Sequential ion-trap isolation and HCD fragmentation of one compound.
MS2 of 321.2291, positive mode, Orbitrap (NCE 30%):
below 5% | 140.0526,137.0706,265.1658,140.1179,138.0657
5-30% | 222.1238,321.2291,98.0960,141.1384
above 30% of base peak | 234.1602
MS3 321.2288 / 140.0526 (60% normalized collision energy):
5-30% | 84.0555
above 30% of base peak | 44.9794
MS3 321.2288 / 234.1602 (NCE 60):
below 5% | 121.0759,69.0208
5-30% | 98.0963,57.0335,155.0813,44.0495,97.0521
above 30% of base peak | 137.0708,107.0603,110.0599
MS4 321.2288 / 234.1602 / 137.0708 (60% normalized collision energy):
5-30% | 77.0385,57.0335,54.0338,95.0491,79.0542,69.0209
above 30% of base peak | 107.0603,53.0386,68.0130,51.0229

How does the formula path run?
C17H29N4O2+, minus C4H9NO gives C13H20N3O+, minus C6H11N gives C7H9N2O+
ADDUCT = [M+H]+
FORMULA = C17H28N4O2
NAME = 4-{[1-({1H,4H,6H,7H-pyrano[4,3-c]pyrazol-3-yl}methyl)piperidin-2-yl]methyl}morpholine
SMILES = C1CCN(Cc2n[nH]c3c2COCC3)C(CN2CCOCC2)C1
